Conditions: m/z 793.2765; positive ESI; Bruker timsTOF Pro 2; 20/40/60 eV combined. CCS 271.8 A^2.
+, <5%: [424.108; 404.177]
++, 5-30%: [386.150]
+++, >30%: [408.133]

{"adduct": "[2M+Na]+", "formula": "C23H19N3O3", "precursor_ion": "C46H38N6NaO6+"}
